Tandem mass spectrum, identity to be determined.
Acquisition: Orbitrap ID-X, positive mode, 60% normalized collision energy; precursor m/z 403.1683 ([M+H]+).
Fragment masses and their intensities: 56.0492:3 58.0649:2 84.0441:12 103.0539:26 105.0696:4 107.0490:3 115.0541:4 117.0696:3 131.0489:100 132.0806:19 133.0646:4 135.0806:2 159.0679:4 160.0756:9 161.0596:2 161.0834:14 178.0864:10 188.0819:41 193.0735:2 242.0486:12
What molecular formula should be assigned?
C21H26N2O4S
Which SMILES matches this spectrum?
C(CCOc1ccc(CC)cc1)NS(=O)(=O)c1ccc(C2CNC(=O)C2)cc1
